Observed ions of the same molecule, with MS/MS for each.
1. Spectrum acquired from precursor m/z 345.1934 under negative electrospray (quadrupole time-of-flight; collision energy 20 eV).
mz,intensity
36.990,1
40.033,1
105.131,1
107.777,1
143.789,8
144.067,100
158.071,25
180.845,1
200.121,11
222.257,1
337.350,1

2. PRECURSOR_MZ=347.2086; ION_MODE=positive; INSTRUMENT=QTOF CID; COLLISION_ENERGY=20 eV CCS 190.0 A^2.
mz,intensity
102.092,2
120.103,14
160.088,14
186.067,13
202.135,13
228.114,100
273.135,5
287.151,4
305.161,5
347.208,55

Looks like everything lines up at 346.2007 from 345.1934 as [M-H]-; 346.2013 from 347.2086 as [M+H]+ neutral.
Neutral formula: C18H26N4O3. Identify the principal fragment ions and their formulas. from the [M+H]+ precursor, 228.114 C13H14N3O+; 202.135 C12H16N3+; 186.067 C10H8N3O+; 160.088 C9H10N3+; 120.103 C5H14NO2+. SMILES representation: COCCC(CO)NC(=O)Nc1cc(-c2ccccc2)nn1C(C)C. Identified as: 3-(1-hydroxy-4-methoxybutan-2-yl)-1-[3-phenyl-1-(propan-2-yl)-1H-pyrazol-5-yl]urea.
